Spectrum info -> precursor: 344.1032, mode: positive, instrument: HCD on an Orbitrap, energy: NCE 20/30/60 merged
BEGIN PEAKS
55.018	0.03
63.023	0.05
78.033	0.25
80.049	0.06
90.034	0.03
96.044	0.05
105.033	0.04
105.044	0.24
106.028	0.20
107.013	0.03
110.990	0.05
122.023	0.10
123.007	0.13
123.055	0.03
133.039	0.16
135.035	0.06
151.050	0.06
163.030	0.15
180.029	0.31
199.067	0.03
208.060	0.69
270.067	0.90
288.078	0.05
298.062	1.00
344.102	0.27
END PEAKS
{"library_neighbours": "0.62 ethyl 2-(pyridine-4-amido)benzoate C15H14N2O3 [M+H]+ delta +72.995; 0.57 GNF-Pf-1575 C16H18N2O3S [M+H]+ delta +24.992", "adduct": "[M+H]+", "candidate_formulas": "C17H14FN3O4 (-2.7 ppm), C11H22ClN3O5S (-2.8 ppm), C9H16ClF2N7O3 (-3.5 ppm); 43 CHNOPSFCl formulas within 5 ppm", "formula": "C17H14FN3O4", "rdbe": "12", "smiles": "CCOC(=O)Cn1cc(-c2nc(-c3ccccc3F)no2)ccc1=O"}
